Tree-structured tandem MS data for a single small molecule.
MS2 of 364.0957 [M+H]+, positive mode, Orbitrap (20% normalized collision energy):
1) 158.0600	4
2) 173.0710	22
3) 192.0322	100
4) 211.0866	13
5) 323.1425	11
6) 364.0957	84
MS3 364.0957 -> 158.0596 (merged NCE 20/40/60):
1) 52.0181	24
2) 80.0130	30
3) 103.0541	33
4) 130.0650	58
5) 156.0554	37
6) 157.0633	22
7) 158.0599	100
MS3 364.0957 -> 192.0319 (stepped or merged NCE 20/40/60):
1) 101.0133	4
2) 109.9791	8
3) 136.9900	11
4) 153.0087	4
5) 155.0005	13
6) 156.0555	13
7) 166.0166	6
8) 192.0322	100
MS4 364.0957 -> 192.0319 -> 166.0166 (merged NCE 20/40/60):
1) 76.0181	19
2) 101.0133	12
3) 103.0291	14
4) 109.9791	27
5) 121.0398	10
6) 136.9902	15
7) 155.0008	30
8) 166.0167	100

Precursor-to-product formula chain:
C19H15ClN5O+ -(C10H8N2O)-> C9H7ClN3+ -(C2H2)-> C7H5ClN3+
FORMULA	C19H14ClN5O
SMILES	N#Cc1cnc(N2CC(n3nc(-c4ccccc4)ccc3=O)C2)c(Cl)c1
